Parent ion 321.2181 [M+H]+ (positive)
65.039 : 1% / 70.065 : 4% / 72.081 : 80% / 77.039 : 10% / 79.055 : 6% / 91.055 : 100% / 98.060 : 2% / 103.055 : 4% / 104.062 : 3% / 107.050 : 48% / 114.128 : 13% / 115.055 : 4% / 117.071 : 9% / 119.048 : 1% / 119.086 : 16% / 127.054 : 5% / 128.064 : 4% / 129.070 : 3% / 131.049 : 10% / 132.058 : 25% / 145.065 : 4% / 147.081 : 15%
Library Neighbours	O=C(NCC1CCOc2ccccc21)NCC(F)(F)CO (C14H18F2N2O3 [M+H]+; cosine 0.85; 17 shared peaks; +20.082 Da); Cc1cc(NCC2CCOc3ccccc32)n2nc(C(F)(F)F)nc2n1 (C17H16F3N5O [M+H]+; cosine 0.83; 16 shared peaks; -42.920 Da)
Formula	C18H28N2O3
Precursor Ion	C18H29N2O3+
Diagnostic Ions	91.055 = benzyl/tropylium, 77.039 = phenyl
Smiles	CC(C)N(CC(C)(C)O)C(=O)NCC1CCOc2ccccc21
Instrument	Bruker timsTOF Pro 2
Collision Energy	60 eV
Ccs	174.5
